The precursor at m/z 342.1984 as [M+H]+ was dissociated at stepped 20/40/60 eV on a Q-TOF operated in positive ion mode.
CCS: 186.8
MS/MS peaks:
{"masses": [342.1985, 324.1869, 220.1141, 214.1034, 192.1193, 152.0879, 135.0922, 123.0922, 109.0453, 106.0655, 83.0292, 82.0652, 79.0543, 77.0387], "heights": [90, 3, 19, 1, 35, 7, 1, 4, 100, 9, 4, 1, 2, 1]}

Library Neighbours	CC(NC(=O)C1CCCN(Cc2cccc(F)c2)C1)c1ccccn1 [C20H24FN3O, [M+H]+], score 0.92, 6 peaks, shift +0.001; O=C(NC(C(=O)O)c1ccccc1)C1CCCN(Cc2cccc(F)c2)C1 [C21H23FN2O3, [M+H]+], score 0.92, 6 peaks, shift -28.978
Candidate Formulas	C20H24FN3O (+2.3 ppm), C15H24F5N3 (+6.1 ppm), C15H27N5O2S (+7.6 ppm); 30 CHNOPSFCl formulas within 10 ppm
Formula	C20H24FN3O
Precursor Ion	C20H25FN3O+
Fragments	220.1141 C13H15FNO+; 192.1193 C12H15FN+; 152.0879 C9H11FN+; 123.0922 C7H11N2+; 109.0453 C7H6F+; 106.0655 C7H8N+
Smiles	Cc1cccc(CNC(=O)C2CCCN(Cc3cccc(F)c3)C2)n1
Name	1-[(3-fluorophenyl)methyl]-N-[(6-methylpyridin-2-yl)methyl]piperidine-3-carboxamide
